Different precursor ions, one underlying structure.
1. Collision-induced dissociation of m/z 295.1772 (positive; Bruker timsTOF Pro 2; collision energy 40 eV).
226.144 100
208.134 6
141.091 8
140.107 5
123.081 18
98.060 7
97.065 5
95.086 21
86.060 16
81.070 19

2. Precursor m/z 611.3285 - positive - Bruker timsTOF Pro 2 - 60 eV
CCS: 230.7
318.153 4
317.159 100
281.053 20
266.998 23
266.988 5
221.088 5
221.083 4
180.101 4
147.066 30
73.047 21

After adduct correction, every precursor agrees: 294.1699 from 295.1772 as [M+H]+, 294.1696 from 611.3285 as [2M+Na]+.
Formula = C14H22N4O3
Fragments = from the [M+H]+ precursor, 226.144 C12H20NO3+; 123.081 C8H11O+; 95.086 C7H11+; 86.060 C4H8NO+; 81.070 C6H9+
Smiles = O=C(O)CCC1CCCCN1C(=O)CCCn1cncn1
